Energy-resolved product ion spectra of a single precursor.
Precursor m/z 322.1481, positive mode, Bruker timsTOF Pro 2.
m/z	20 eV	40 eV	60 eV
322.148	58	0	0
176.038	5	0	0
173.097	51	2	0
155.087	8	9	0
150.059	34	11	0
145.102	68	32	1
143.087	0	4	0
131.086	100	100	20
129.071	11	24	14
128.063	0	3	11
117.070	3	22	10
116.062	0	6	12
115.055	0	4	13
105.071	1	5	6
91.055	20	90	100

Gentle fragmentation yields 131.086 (C10H11+) as the main ion, while stronger fragmentation makes 91.055 (C7H7+) the main ion.
Question: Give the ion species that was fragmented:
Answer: [M+H]+
Question: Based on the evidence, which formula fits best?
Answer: C17H23NO3S
Question: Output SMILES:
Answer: CC1C(NC(=O)CC2CC2Cc2ccccc2)CCS1(=O)=O
